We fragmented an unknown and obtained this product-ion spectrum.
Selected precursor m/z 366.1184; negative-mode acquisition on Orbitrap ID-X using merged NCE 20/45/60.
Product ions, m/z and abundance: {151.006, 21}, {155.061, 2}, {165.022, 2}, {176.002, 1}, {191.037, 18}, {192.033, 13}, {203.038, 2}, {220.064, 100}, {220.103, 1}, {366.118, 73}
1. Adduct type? [M-H]-
2. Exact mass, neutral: 367.1263
3. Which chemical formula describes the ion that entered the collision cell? C18H19ClF2N3O-
4. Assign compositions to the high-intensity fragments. 220.064 C11H11ClN3-, 192.033 C9H7ClN3-, 191.037 C10H8ClN2-, 151.006 C7H4ClN2-
5. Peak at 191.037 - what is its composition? C10H8ClN2-
6. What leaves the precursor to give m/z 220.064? C7H8F2O
7. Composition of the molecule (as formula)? C18H20ClF2N3O
8. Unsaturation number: 9
9. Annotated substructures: amide, benzene ring, pyrrolidine, imidazole, aryl chloride
10. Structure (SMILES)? O=C(C1CCC(F)(F)CC1)N1CCCC1c1nc2ccc(Cl)cc2[nH]1
